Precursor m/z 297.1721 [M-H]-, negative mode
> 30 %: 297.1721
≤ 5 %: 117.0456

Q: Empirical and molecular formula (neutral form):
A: C17H22N4O
Q: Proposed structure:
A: CN1C2CCCC1CC(NC(=O)c1n[nH]c3ccccc13)C2
Q: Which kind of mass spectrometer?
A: Orbitrap ID-X
Q: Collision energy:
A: NCE 20%
